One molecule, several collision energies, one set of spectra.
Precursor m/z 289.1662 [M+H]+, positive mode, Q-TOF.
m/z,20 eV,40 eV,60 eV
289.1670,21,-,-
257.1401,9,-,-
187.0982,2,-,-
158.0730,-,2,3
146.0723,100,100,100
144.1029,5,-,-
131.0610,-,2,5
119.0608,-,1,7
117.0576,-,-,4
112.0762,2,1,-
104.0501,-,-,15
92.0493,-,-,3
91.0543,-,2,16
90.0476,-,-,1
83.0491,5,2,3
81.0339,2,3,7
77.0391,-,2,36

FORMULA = C15H20N4O2
SMILES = COC1(CNCc2nncn2-c2ccccc2)CCOC1
